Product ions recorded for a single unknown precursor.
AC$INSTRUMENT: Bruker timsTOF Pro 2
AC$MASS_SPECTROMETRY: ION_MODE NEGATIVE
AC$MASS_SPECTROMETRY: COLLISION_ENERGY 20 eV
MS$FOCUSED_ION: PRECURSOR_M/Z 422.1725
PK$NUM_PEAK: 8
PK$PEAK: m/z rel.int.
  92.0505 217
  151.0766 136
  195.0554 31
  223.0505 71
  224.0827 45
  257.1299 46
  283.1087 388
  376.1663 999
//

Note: [M+HCOO]- assumed; M = 422.1725 - 44.9982 = 377.1743 Da.
Taking C22H23N3O3 from the 74 candidates at 10 ppm (+0.9 ppm error, RDBE 13).
Fragment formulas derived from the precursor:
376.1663 C22H22N3O3-, loss of formic acid from the adduct (CH2O2)
283.1087 C16H15N2O3-, loss of C7H9NO2
223.0505 C13H7N2O2-, loss of C10H17NO3
151.0766 C9H11O2-, loss of C14H13N3O3
92.0505 C6H6N-, loss of C17H18N2O5
Pieces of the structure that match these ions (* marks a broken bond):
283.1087 *C(=O)NCc1cccnc1Oc1ccccc1OCCC
223.0505 *C(=O)NCc1cccnc1Oc1ccccc1*
151.0766 *Oc1ccccc1OCCC
92.0505 *Nc1ccccc1
Formula C22H23N3O3 - structure CCCOc1ccccc1Oc1ncccc1CNC(=O)Nc1ccccc1.
